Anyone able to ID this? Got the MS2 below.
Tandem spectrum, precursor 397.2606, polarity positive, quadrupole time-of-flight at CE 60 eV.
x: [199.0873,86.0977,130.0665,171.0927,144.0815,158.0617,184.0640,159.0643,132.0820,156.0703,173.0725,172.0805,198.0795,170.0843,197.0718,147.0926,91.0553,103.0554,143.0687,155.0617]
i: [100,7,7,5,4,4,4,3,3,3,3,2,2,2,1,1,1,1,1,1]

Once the [M+H]+ adduct is accounted for, M = 397.2606 - 1.0073 = 396.2533 Da.
Entry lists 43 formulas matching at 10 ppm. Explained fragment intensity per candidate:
C23H32N4O2 +2.0 ppm, 96%
C18H30F2N8 -7.1 ppm, 91%
C19H28N10 +8.8 ppm, 94%
Spectrum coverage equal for C23H32N4O2 and C19H28N10. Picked C23H32N4O2, +2.0 ppm, RDBE 10.
Consistent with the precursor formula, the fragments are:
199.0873 C12H11N2O+, loss of C11H22N2O
184.0640 C11H8N2O+, loss of C12H25N2O
171.0927 C11H11N2+, loss of C12H22N2O2
156.0703 C10H8N2+, loss of C13H25N2O2
86.0977 C5H12N+, loss of C18H21N3O2
Which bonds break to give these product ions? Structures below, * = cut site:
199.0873 *C(=O)c1cnn(-c2ccccc2C)c1C
171.0927 *c1cnn(-c2ccccc2C)c1C
86.0977 *N1CCCCC1
Matched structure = 5-methyl-1-(2-methylphenyl)-N-{[4-(piperidin-1-yl)oxan-4-yl]methyl}-1H-pyrazole-4-carboxamide, C23H32N4O2, n1cc(C(=O)NCC2(N3CCCCC3)CCOCC2)c(C)n1-c1ccccc1C
